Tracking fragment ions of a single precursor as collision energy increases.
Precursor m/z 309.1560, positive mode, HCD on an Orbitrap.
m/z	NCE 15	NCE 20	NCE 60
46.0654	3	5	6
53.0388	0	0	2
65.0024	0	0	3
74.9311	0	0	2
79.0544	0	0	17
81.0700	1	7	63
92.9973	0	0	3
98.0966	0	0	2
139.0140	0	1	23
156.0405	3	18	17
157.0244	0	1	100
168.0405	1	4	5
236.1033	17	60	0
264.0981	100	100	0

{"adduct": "[M+H]+", "fragments": "264.0981 C12H14N3O4+, 236.1033 C11H14N3O3+, 156.0405 C5H6N3O3+, 139.0140 C5H3N2O3+, 81.0700 C6H9+, 79.0544 C6H7+", "formula": "C14H20N4O4", "smiles": "CN(C)C(=O)C1(CNC(=O)c2cc(C(=O)O)[nH]n2)CCCC1"}
